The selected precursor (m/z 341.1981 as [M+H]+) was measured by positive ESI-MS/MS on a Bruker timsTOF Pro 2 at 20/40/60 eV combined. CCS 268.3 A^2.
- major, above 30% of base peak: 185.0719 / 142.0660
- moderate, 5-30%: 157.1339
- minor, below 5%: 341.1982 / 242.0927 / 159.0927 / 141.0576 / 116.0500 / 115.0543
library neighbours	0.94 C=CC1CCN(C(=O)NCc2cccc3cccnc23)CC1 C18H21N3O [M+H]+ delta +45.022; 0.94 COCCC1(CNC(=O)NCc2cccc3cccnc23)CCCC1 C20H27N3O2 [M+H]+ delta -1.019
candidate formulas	C10H26FN8O2P (+2.3 ppm), C19H24N4O2 (+2.6 ppm), C14H25ClN8 (+5.2 ppm), C12H21FN10O (+7.2 ppm), C12H29FN6S2 (+8.5 ppm); 37 CHNOPSFCl formulas within 10 ppm
formula	C19H24N4O2
fragments	185.0719 C11H9N2O+, 157.1339 C8H17N2O+, 142.0660 C10H8N+
groups	amide; urea; benzene ring; pyridine
smiles	O=C(CNC(=O)NCc1cccc2cccnc12)NC1CCCCC1
